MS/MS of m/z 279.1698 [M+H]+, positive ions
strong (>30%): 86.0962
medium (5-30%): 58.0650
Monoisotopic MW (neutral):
278.1630
Determine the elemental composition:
C15H22N2O3
RDBE:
6
Compound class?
Benzoic acids and derivatives
Top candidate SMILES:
CCN(CC)CC(=O)Nc1c(C)cccc1C(=O)OC
Compound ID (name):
Tolycaine
Instrument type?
Orbitrap ID-X
Energy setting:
NCE 60%
